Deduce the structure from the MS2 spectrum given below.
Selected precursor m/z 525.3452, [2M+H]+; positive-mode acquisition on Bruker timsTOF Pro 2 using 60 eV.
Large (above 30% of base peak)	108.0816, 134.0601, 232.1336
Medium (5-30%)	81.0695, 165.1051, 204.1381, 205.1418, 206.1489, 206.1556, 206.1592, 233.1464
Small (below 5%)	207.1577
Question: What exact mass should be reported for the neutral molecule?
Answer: 262.1681
Question: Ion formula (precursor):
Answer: C30H45N4O4+
Question: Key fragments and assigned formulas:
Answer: 206.1556 C13H20NO+; 165.1051 C9H13N2O+; 108.0816 C7H10N+; 81.0695 C6H9+
Question: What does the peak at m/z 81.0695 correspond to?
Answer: C6H9+
Question: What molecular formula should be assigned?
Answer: C15H22N2O2
Question: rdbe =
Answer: 6
Question: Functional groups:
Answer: amide; benzene ring
Question: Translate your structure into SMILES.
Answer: CNC(=O)c1cccc(NC(=O)CCC(C)C)c1C
Question: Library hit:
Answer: N,2-dimethyl-3-(4-methylpentanamido)benzamide
